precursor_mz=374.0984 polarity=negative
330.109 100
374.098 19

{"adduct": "[M-H]-", "formula": "C23H15F2NO2", "fragments": "330.109 C22H14F2N-", "groups": "carboxylic acid; benzene ring; pyridine; aryl fluoride", "smiles": "Fc1ccc2nc(-c3ccc(-c4ccccc4F)cc3)c(C)c(C(=O)O)c2c1", "name": "Brequinar", "instrument": "Orbitrap ID-X", "collision_energy": "15% (normalized)"}
